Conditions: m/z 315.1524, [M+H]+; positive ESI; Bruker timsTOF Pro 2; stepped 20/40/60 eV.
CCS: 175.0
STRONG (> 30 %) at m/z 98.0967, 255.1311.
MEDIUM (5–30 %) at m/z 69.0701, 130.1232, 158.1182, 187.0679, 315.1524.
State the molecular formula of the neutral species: C15H20F2N2O3
Inferred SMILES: COC(=O)C(NCC(=O)Nc1cc(F)ccc1F)C(C)(C)C
